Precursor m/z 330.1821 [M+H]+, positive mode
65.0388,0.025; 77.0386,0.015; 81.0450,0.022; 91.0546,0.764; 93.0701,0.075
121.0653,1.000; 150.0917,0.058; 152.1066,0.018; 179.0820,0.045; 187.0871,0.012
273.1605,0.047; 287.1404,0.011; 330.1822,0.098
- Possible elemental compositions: C16H28NO4P (-2.3 ppm), C18H23N3O3 (+2.7 ppm), C18H26ClF2N (+8.0 ppm), C23H23NO (-9.5 ppm); 35 CHNOPSFCl formulas within 10 ppm
- Elemental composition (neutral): C18H23N3O3
- Top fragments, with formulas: 179.0820 C9H11N2O2+; 150.0917 C9H12NO+; 121.0653 C8H9O+; 93.0701 C7H9+; 91.0546 C7H7+
- Structure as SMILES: COc1ccccc1CN(C)C(=O)C1CCCOC1c1cn[nH]c1
- Name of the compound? (2R,3R)-N-[(2-methoxyphenyl)methyl]-N-methyl-2-(1H-pyrazol-4-yl)oxane-3-carboxamide
- Instrument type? Bruker timsTOF Pro 2
- Collision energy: 20/40/60 eV combined
- CCS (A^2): 174.6
